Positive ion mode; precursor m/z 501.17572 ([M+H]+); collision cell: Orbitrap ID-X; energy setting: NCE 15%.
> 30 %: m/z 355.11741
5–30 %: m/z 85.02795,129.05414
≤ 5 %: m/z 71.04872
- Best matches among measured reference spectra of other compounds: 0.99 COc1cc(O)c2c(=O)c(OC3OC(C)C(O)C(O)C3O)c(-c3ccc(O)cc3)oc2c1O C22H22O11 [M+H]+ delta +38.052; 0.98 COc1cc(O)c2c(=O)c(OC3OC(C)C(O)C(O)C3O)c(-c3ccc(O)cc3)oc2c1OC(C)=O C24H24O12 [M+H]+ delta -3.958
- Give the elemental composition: C26H28O10
- What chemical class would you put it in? Flavonoids
- What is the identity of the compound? Baohuoside II
- Structure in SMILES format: CC(C)=CCc1c(O)cc(O)c2c(=O)c(OC3OC(C)C(O)C(O)C3O)c(-c3ccc(O)cc3)oc12
- Known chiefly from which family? Berberidaceae
